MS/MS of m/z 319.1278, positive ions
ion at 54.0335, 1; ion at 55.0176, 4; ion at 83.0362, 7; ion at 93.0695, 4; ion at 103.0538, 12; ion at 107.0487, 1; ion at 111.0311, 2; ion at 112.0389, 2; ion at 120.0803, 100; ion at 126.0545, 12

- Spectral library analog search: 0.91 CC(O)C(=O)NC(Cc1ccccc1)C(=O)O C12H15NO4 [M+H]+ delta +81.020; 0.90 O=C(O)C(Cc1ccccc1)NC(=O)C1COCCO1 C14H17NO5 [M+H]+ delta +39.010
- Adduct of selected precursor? [M+H]+
- Exact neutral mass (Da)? 318.1216
- Predicted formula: C16H18N2O5
- Structure, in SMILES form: COc1cc(CCC(=O)NC(Cc2ccccc2)C(=O)O)on1
- Instrument: Orbitrap ID-X
- Collision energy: NCE 60%
